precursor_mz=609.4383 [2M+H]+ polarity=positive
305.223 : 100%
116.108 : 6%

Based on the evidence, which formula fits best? C18H28N2O2. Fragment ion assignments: 305.223 C18H29N2O2+; 116.108 C6H14NO+. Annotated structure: Cc1ccccc1C(C)(C)CNC(=O)NC1CCCOCC1. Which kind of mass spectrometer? Bruker timsTOF Pro 2. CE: 20 eV. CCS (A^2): 253.3.
